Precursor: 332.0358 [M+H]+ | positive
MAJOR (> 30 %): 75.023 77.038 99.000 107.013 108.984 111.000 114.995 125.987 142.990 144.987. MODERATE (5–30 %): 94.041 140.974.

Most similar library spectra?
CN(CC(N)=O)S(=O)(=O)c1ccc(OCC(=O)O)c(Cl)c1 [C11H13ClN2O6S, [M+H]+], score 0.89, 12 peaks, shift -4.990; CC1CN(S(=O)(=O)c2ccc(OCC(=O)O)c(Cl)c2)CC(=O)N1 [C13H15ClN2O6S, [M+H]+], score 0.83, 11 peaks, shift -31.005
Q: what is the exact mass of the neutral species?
331.0281
Which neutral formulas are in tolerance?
C13H14ClNO5S (+1.2 ppm), C14H7ClFN5O2 (+3.9 ppm), C9H12F3N3O3S2 (+3.9 ppm), C9H18NO6PS2 (-8.4 ppm); 95 CHNOPSFCl formulas within 10 ppm
Molecular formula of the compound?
C13H14ClNO5S
For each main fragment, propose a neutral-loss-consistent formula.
111.000 C6H4Cl+, 108.984 C6H2Cl+, 99.000 C5H4Cl+, 77.038 C6H5+, 75.023 C6H3+
Characteristic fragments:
77.038 = phenyl
Structure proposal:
CC#CCN(C)S(=O)(=O)c1ccc(OCC(=O)O)c(Cl)c1
So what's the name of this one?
2-{4-[(but-2-yn-1-yl)(methyl)sulfamoyl]-2-chlorophenoxy}acetic acid
Instrument:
Bruker timsTOF Pro 2
Which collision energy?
60 eV
Collision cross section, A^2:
172.0
